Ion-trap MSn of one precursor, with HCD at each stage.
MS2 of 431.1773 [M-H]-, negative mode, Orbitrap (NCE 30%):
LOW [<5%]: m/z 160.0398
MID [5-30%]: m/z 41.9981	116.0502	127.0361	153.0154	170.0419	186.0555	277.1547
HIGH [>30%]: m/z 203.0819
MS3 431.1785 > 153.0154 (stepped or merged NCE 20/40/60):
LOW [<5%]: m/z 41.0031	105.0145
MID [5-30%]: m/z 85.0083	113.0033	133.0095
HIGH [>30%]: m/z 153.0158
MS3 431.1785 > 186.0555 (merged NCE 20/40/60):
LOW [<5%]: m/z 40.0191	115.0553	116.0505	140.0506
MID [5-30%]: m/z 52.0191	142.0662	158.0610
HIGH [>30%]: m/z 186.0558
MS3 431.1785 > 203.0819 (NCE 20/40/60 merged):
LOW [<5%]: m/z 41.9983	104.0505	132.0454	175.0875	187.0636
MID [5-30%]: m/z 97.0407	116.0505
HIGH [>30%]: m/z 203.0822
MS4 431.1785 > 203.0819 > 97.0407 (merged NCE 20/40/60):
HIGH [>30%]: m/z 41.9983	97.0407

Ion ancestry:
C23H25F2N2O4- -(C15H22N2O3)-> C8H3F2O-
C23H25F2N2O4- -(C12H17F2NO2)-> C11H8NO2-
C23H25F2N2O4- -(C12H14F2O2)-> C11H11N2O2- -(C7H6O)-> C4H5N2O-
Formula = C23H26F2N2O4
Smiles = c1c(F)cc(CC(=O)NC(C)C(=O)NC(C(=O)OC(C)(C)C)c2ccccc2)cc1F
Name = dapt
